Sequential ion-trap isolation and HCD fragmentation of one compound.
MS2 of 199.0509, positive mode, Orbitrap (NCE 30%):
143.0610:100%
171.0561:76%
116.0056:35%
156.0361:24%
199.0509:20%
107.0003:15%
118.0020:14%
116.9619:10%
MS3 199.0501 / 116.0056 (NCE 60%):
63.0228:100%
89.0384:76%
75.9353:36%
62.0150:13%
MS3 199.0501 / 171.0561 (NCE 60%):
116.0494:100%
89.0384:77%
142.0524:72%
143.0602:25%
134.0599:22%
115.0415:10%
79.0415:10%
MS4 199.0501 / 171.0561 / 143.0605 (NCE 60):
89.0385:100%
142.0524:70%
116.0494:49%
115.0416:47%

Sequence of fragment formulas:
C11H7N2O2+, minus CO gives C10H7N2O+, minus CO gives C9H7N2+
adduct: [M+H-H2O]+
formula: C11H8N2O3
smiles: O=C(O)c1ccc(-c2cccnc2)[nH]c1=O
